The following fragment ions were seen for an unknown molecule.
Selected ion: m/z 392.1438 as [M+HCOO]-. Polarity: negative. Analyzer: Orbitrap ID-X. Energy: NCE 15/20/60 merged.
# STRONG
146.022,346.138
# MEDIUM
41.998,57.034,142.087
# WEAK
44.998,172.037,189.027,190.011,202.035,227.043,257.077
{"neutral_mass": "347.1457", "precursor_ion": "C16H21F3N3O5-", "fragments": "346.138 C15H19F3N3O3-, 142.087 C7H12NO2-, 57.034 C3H5O-, 41.998 CNO-", "neutral_losses": "CH2O2 (formic acid from the adduct) to 346.138", "diagnostic_ions": "41.998 = cyanate", "formula": "C15H20F3N3O3", "rdbe": "6", "groups": "amide, alcohol, tertiary amine, pyridine, morpholine, trifluoromethyl", "smiles": "FC(F)(F)c1cc(C(=O)NCC2(CO)COCC(C)N2C)ccn1"}
